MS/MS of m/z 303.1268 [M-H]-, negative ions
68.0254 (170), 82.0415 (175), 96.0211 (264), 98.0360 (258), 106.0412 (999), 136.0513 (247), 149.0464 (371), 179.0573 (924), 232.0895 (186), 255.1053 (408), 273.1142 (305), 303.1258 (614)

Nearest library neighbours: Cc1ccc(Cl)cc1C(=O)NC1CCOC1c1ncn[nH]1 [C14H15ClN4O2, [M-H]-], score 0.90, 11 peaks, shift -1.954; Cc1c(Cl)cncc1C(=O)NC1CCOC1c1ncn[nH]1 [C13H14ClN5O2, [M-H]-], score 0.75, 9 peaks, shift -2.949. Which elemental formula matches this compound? C15H17FN4O2. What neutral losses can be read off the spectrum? CH2O (formaldehyde) to 273.1142. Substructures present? amide; benzene ring; aryl fluoride. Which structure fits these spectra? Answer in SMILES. CCc1ccc(F)cc1C(=O)NC1CCOC1c1ncn[nH]1. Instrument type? Bruker timsTOF Pro 2. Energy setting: 40 eV.
